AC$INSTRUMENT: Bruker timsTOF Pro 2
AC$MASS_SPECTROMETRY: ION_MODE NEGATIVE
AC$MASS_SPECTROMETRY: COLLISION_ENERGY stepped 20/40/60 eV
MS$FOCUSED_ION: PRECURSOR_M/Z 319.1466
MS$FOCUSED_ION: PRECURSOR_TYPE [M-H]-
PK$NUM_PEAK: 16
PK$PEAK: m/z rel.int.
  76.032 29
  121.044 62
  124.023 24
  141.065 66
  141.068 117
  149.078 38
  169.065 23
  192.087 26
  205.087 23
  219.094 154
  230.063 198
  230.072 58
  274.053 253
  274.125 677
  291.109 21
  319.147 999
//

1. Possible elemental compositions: C18H25O3P (-0.8 ppm), C17H21FN2O3 (+0.8 ppm), C15H20F4N2O (+8.4 ppm); 34 CHNOPSFCl formulas within 10 ppm
2. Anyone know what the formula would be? C17H21FN2O3
3. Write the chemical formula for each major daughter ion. 274.125 C16H17FNO2-, 219.094 C12H12FN2O-, 149.078 C10H10F-, 141.065 C6H9N2O2-
4. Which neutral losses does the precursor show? CH3NO (formamide (or NH3 + CO)) to 274.125
5. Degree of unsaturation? 8
6. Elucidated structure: NC(=O)C1(O)CCCN(C(=O)C2(c3cccc(F)c3)CCC2)C1
